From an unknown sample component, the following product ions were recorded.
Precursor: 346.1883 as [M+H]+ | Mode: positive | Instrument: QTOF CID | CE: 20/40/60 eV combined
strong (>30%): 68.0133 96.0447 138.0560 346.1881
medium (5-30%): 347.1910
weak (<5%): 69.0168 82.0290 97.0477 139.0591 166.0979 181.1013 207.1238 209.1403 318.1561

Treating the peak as [M+H]+ leaves a neutral of 346.1883 - 1.0073 = 345.1810 Da.
Even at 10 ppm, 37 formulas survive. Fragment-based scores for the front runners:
C14H24FN5O4 -0.6 ppm, 83%
C17H23N5O3 +2.7 ppm, 81%
C11H24N9O2P +5.7 ppm, 84%
C16H27NO7 +6.6 ppm, 83%
No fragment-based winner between C17H23N5O3 and C11H24N9O2P; C17H23N5O3 is assigned (+2.7 ppm, RDBE 9).
Explained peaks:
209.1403 C10H17N4O+, loss of C7H7NO2
138.0560 C7H8NO2+, loss of C10H16N4O
96.0447 C5H6NO+, loss of C12H18N4O2
68.0133 C3H2NO+, loss of C14H22N4O2
Substructure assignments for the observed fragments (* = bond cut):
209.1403 *N1CCN(c2nccc(OCC)n2)CC1
138.0560 *C(=O)c1c(CC)noc1C
The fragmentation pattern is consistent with c1(OCC)ccnc(N2CCN(C(=O)c3c(CC)noc3C)CC2)n1, formula C17H23N5O3.
